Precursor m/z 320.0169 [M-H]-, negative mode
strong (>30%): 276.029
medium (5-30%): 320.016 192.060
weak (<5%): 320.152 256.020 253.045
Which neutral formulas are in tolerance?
C12H13ClFNO4S (+1.2 ppm), C8H12ClF3N3O3P (-4.7 ppm), C12H8ClN5O4 (-7.2 ppm), C12H10ClF2NO5 (+8.2 ppm); 85 CHNOPSFCl formulas within 10 ppm
MolecularFormula:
C12H13ClFNO4S
Annotated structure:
CC1CN(S(=O)(=O)c2c(F)cccc2Cl)CC1C(=O)O
Which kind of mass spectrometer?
Bruker timsTOF Pro 2
Energy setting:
stepped 20/40/60 eV
CCS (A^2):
170.2
